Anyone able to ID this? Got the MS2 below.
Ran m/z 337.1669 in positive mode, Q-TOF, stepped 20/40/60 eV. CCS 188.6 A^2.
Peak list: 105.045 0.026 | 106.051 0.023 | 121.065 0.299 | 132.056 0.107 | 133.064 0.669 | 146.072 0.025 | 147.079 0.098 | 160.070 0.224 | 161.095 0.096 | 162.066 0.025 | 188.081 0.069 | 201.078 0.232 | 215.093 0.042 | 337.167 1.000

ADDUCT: [M+H]+
FORMULA: C19H20N4O2
SMILES: COc1ccc(CN(C(=O)c2cnc3c(c2)ncn3C)C2CC2)cc1
